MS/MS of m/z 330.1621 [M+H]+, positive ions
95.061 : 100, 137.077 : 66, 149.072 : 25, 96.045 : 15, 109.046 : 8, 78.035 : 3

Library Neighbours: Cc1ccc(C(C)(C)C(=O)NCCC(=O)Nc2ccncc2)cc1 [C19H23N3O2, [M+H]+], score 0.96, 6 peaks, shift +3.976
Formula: C18H20FN3O2
Precursor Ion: C18H21FN3O2+
Diagnostic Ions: 109.046 = fluorobenzyl
Smiles: CC(C)(C(=O)NCCC(=O)Nc1ccncc1)c1ccc(F)cc1
Instrument: Bruker timsTOF Pro 2
Collision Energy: 40 eV
Ccs: 179.8
